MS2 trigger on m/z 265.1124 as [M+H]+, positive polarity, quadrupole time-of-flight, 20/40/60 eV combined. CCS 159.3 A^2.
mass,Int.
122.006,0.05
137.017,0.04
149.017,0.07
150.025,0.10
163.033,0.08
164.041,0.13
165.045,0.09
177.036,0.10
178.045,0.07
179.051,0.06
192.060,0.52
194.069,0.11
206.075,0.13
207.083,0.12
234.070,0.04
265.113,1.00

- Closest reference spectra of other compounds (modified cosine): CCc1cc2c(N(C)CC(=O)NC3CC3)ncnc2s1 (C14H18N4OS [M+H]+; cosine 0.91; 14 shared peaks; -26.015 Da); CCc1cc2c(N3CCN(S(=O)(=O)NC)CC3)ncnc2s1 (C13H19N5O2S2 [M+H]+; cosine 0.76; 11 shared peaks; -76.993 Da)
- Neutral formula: C12H16N4OS
- double_bond_equivalents: 7
- What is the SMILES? CCc1cc2c(N(C)CC(=O)NC)ncnc2s1
